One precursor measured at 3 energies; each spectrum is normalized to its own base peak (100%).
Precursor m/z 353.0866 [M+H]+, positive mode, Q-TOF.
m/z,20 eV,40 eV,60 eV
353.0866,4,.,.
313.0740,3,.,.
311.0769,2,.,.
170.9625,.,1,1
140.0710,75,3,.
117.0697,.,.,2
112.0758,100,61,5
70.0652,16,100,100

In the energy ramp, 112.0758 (C6H10NO+) starts as the base peak and 70.0652 (C4H8N+) ends as it.
Assign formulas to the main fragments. 140.0710 C7H10NO2+; 112.0758 C6H10NO+; 70.0652 C4H8N+. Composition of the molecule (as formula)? C16H21BrN2O2. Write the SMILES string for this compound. CC(=O)N1CCCC1C(=O)NC(C)Cc1ccc(Br)cc1. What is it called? 1-acetyl-N-[1-(4-bromophenyl)propan-2-yl]pyrrolidine-2-carboxamide.
